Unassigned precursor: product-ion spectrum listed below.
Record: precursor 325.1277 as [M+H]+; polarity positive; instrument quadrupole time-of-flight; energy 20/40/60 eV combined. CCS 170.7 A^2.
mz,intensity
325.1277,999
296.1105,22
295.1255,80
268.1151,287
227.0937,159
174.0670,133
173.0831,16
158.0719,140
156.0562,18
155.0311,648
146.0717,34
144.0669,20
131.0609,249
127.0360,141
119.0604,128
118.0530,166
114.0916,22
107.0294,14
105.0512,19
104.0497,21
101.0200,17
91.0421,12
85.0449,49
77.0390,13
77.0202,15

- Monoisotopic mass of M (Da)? 324.1198
- Identify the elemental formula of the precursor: C15H16F3N4O+
- Annotate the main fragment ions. 131.0609 C8H7N2+; 119.0604 C7H7N2+; 118.0530 C7H6N2+; 85.0449 C5H6F+
- The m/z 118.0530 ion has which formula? C7H6N2+
- The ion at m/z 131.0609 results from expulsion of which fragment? C7H9F3N2O
- Chemical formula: C15H15F3N4O
- Note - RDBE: 9
- Functional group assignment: benzene ring, imidazole, trifluoromethyl
- Name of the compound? 1-{[5-(1,1,1-trifluoropentan-3-yl)-1,2,4-oxadiazol-3-yl]methyl}-1H-1,3-benzodiazole
- Give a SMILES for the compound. CCC(CC(F)(F)F)c1nc(Cn2cnc3ccccc32)no1
